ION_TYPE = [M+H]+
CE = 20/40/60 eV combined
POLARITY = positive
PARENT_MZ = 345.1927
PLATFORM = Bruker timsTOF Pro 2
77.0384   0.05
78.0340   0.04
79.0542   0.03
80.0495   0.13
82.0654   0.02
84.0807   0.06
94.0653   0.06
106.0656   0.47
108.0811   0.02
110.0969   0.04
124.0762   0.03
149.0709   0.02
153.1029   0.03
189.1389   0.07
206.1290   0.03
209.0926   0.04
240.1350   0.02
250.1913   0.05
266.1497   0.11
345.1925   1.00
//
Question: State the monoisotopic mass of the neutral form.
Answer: 344.1848
Question: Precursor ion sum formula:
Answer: C18H25N4O3+
Question: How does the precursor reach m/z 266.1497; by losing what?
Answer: C5H5N
Question: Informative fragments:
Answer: 84.0807 = tetrahydropyridinium (piperidine type)
Question: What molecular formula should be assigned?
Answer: C18H24N4O3
Question: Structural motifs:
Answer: amide, methoxy, tertiary amine, pyridine, piperidine
Question: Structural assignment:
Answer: COCc1nocc1C(=O)NC1CCN(C(C)c2ccncc2)CC1
